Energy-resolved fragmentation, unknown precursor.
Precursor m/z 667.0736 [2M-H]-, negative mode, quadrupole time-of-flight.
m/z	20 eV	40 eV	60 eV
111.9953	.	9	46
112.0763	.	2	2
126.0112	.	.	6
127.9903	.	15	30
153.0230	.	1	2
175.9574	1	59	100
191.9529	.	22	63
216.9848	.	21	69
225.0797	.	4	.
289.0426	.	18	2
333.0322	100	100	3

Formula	C12H15ClN2O5S
Smiles	CC1(C)CN(S(=O)(=O)c2cncc(Cl)c2)C(C(=O)O)CO1
Name	4-[(5-chloropyridin-3-yl)sulfonyl]-6,6-dimethylmorpholine-3-carboxylic acid
